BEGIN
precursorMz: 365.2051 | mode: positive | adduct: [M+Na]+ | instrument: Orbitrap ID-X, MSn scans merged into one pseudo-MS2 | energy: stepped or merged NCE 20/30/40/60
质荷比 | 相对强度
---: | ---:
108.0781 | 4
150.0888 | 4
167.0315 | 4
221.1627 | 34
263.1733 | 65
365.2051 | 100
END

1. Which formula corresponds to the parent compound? C17H30N2O5
2. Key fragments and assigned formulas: 263.1733 C13H24N2NaO2+; 221.1627 C11H22N2NaO+; 167.0315 C6H8NaO4+; 150.0888 C7H13NNaO+; 108.0781 C5H11NNa+
3. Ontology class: Organoheterocyclic compounds > Epoxides > Oxirane carboxylic acids and derivatives
4. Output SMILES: CCOC(=O)C1OC1C(=O)NC(CC(C)C)C(=O)NCCC(C)C
5. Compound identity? Aloxistatin
